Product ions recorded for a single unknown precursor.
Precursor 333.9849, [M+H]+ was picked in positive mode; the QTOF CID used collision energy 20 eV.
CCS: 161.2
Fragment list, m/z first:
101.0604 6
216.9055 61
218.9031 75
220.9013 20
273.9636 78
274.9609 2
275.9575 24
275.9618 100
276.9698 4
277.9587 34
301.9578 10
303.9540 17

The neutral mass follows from [M+H]+ as 333.9849 - 1.0073 = 332.9776 Da.
Elemental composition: C12H13BrClNO3, +2.7 ppm, RDBE 6.
Major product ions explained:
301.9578 C11H10BrClNO2+, loss of methanol (CH4O)
273.9636 C10H10BrClNO+, loss of C2H4O2
216.9055 C7H3BrClO+, loss of C5H11NO2
101.0604 C5H9O2+, loss of C7H5BrClNO
These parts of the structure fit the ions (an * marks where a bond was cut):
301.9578 *C(=O)C(C)(C)NC(=O)c1cc(Br)ccc1Cl
273.9636 *C(C)(C)NC(=O)c1cc(Br)ccc1Cl
216.9055 *C(=O)c1cc(Br)ccc1Cl
101.0604 *C(C)(C)C(=O)OC
ID: COC(=O)C(C)(C)NC(=O)c1cc(Br)ccc1Cl  FORMULA: C12H13BrClNO3
